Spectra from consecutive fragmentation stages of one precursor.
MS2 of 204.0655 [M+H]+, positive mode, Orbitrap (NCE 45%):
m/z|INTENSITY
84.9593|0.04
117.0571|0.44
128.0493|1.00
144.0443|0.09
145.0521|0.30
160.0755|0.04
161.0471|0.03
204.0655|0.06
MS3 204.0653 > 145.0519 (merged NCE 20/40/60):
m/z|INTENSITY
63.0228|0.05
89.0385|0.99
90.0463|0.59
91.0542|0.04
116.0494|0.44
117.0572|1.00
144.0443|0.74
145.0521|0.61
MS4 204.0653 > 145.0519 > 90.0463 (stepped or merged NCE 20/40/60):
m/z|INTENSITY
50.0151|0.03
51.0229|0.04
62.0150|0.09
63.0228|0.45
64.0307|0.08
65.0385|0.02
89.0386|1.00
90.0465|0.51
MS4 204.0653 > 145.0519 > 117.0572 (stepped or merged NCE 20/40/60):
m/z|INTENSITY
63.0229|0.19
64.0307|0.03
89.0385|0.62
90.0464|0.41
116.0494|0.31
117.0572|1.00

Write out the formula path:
C11H10NO3+ -(C2H3O2)-> C9H7NO+ -(C2HNO)-> C7H6+
C11H10NO3+ -(C2H3O2)-> C9H7NO+ -(CO)-> C8H7N+
formula	C11H9NO3
smiles	COc1cnc2ccccc2c1C(=O)O
name	3-methoxyquinoline-4-carboxylic acid
